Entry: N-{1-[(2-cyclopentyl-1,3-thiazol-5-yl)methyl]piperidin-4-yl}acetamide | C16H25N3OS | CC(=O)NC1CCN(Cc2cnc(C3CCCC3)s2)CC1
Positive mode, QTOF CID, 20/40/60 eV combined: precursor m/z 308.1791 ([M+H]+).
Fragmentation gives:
Major (above 30% of base peak): 98.006; 166.069
Moderate (5-30%): 70.994; 91.054; 99.014; 117.061; 124.020; 132.084; 133.088; 149.042; 155.119; 308.177
Collision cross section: 177.9
